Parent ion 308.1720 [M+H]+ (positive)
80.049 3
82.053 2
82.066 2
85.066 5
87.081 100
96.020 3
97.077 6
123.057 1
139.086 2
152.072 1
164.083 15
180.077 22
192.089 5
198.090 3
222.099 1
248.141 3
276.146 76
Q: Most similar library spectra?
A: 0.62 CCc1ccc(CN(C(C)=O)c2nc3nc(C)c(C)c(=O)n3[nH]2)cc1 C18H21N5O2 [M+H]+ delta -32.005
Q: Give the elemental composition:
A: C14H21N5O3
Q: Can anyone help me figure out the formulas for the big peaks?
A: 276.146 C13H18N5O2+; 192.089 C8H10N5O+; 97.077 C5H9N2+; 87.081 C5H11O+; 85.066 C5H9O+
Q: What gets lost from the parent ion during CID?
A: CH4O (methanol) to 276.146
Q: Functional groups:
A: methoxy
Q: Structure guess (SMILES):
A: CCC(C)(OC)c1noc(-c2cn(C3CCOCC3)nn2)n1
Q: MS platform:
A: Bruker timsTOF Pro 2
Q: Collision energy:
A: stepped 20/40/60 eV
Q: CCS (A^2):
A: 254.3
